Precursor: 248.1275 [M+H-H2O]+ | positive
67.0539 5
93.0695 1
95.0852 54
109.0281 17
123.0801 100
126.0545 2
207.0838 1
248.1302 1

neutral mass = 265.1314
candidate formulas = C12H21F2NOS (-1.5 ppm), C14H19NO4 (-2.3 ppm), C15H20FNS (+2.8 ppm), C7H16FN7O3 (+3.5 ppm), C7H19N7O2S (-4.9 ppm); 7 CHNOPSFCl formulas within 5 ppm
formula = C14H19NO4
smiles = Cc1occc1C(=O)NC1CCCCCC1C(=O)O
instrument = Orbitrap ID-X
collision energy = NCE 30
